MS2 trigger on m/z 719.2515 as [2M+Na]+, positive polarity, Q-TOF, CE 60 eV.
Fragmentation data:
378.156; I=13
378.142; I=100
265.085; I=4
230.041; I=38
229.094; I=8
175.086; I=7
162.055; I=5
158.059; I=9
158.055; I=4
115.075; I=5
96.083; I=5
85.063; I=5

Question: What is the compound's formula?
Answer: C17H20N2O6
Question: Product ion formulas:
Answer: 175.086 C10H11N2O+; 162.055 C9H8NO2+; 158.059 C8H9NNaO+; 85.063 C5H9O+
Question: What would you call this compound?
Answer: 2-[2-(4-cyano-2-methoxyphenoxy)-N-(oxan-4-yl)acetamido]acetic acid
Question: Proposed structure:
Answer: COc1cc(C#N)ccc1OCC(=O)N(CC(=O)O)C1CCOCC1
